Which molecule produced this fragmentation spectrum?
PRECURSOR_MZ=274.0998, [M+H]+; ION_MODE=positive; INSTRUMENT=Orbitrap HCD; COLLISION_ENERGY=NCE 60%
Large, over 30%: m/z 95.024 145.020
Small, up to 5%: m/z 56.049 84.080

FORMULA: C11H13F2N3O3
SMILES: O=C(O)C1CCCN(C(=O)c2cnn(C(F)F)c2)C1
